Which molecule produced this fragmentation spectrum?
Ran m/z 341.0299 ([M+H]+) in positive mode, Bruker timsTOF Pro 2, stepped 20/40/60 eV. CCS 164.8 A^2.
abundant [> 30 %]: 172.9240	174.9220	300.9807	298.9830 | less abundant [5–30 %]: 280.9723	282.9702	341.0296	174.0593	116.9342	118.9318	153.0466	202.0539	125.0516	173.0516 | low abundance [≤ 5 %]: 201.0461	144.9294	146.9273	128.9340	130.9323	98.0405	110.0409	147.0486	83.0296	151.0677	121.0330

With [M+H]+ as the ion type, we get M = 341.0299 - 1.0073 = 340.0226.
The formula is C14H14BrFN2O2 (+1.0 ppm, RDBE 8).
Going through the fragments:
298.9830 C11H9BrFN2O2+, loss of propene (C3H6)
280.9723 C11H7BrFN2O+, loss of C3H8O
174.0593 C10H7FN2+, loss of C4H8BrO2
172.9240 C5H2BrO2+, loss of C9H13FN2
116.9342 C3H2Br+, loss of C11H13FN2O2
Compound: 3-bromo-N-{4-fluoro-2-[(propan-2-yl)amino]phenyl}furan-2-carboxamide. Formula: C14H14BrFN2O2. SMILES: CC(C)Nc1cc(F)ccc1NC(=O)c1occc1Br.
